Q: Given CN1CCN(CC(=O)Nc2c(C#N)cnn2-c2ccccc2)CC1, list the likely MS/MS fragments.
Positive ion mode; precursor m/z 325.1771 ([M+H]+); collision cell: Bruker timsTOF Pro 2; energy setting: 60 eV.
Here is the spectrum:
70.065 (100)(C4H8N+) 77.038 (2)(C6H5+) 82.065 (4)(C5H8N+) 83.061 (8)(C4H7N2+) 97.076 (6)(C5H9N2+) 98.084 (44)(C5H10N2+) 113.108 (13)(C6H13N2+) 170.071 (3)(C10H8N3+)
CCS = 176.5
